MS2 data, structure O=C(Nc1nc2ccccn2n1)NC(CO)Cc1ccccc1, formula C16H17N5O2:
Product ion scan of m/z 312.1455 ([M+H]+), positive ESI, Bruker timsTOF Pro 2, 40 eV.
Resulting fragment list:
DOMINANT: 91.054,135.067,161.046
INTERMEDIATE: 117.070
MINOR: 93.045,105.070
Collision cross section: 174.9
